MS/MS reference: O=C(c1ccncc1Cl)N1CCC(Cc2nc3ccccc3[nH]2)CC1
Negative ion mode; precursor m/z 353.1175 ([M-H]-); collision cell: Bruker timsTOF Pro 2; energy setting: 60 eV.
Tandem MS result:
130.0531 999 "C8H6N2-", 170.0835 67 "C11H10N2-",
185.1119 61, 197.1082 68 "C13H13N2-"
Collision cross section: 186.6
